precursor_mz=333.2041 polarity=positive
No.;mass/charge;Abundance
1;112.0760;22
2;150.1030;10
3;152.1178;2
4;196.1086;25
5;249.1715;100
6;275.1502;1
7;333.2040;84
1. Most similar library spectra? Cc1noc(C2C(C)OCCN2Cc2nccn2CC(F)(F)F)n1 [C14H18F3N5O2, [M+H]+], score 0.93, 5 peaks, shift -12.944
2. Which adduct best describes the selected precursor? [M+H]+
3. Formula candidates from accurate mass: C11H27F3N6S (-0.5 ppm), C16H24N6O2 (+2.3 ppm), C16H32N2OS2 (+3.7 ppm), C10H26F2N6O4 (-4.6 ppm); 28 CHNOPSFCl formulas within 10 ppm
4. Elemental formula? C16H24N6O2
5. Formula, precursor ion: C16H25N6O2+
6. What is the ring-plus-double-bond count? 8
7. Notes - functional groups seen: tertiary amine, morpholine
8. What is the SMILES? Cc1noc(C2C(C)OCCN2Cc2nnc(C3CCC3)n2C)n1
9. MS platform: Bruker timsTOF Pro 2
10. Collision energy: 20 eV
11. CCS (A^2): 176.8
